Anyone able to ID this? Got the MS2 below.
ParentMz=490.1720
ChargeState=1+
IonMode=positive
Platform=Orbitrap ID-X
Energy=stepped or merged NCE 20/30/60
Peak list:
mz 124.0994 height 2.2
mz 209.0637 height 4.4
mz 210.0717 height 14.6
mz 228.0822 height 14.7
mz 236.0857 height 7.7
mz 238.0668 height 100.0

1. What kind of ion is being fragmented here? [M+H]+
2. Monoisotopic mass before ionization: 489.1635
3. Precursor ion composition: C26H25FN5O2S+
4. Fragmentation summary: 238.0668 C15H9FNO+; 236.0857 C11H14N3OS+; 210.0717 C14H9FN+
5. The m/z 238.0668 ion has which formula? C15H9FNO+
6. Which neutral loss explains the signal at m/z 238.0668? C11H16N4OS
7. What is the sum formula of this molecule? C26H24FN5O2S
8. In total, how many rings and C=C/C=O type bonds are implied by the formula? 17
9. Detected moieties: amide, tertiary amine, benzene ring, indole, piperazine, thiazole, aryl fluoride
10. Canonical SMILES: O=C(c1ccc2c(ccn2-c2ccc(F)cc2)c1)N1CC(N2CCN(C(=O)c3nccs3)CC2)C1
